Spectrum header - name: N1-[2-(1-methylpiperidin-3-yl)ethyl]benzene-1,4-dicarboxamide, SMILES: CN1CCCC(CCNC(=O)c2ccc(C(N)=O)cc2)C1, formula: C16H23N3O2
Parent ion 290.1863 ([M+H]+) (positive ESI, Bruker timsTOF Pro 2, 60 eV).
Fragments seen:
+++ [30-100%]: 103.0184 [C7H3O+]; 120.0450 [C7H6NO+]; 148.0400 [C8H6NO2+]
++ [5-30%]: 75.0228 [C6H3+]; 126.1281 [C8H16N+]
+ [0-5%]: 83.0729 [C5H9N+]; 92.0499 [C6H6N+]; 98.0972 [C6H12N+]
CCS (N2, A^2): 176.2
